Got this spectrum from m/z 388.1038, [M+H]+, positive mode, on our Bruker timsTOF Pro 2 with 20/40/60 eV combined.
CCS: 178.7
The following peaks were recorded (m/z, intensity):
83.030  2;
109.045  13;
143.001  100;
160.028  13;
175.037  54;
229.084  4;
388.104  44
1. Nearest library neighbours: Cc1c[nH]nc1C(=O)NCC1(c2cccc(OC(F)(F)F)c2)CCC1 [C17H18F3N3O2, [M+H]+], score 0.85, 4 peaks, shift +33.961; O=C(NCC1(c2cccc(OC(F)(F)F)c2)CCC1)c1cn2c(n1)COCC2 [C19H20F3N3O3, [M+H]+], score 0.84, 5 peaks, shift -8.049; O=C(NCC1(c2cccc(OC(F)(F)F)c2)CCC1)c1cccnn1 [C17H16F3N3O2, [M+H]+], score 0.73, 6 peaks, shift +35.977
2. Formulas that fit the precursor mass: C17H17ClF3N3O2 (+1.0 ppm), C15H14ClN9O2 (+1.6 ppm), C8H21Cl2F2N7O4 (-9.0 ppm); 148 CHNOPSFCl formulas within 10 ppm
3. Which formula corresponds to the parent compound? C17H17ClF3N3O2
4. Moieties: amide; benzene ring; pyrazole; trifluoromethyl; aryl chloride
5. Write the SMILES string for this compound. Cn1cc(Cl)c(C(=O)NCC2(c3cccc(OC(F)(F)F)c3)CCC2)n1
